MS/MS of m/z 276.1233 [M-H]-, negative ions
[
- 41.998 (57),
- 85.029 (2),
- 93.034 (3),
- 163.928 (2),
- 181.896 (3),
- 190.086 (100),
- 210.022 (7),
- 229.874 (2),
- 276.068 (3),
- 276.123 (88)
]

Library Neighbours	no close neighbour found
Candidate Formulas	C10H19F4NO3 (+1.7 ppm), C8H16FN7O3 (+2.6 ppm), C15H19NO4 (-3.0 ppm), C6H18F3N7S (+3.3 ppm); 8 CHNOPSFCl formulas within 5 ppm
Formula	C15H19NO4
Fragments	190.086 C11H12NO2-; 41.998 CNO-
Diagnostic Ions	41.998 = cyanate
Groups	carboxylic acid; amide; benzene ring
Smiles	CC(CNC(=O)c1cccc(C2CCOC2)c1)C(=O)O
Instrument	Orbitrap ID-X
Collision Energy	NCE 20/30/60 merged
